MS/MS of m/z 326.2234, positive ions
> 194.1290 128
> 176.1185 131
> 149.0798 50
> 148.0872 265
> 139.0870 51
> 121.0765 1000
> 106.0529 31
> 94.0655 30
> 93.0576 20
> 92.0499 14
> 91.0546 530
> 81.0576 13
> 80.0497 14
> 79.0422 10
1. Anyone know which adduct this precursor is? [M+H]+
2. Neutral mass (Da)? 325.2154
3. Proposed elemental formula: C20H27N3O
4. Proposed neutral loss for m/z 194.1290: C10H12
5. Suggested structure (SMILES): CCC(CN(CC)C(=O)c1cc(N(C)C)ccn1)c1ccccc1
6. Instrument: Bruker timsTOF Pro 2
7. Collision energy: 40 eV
8. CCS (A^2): 179.5
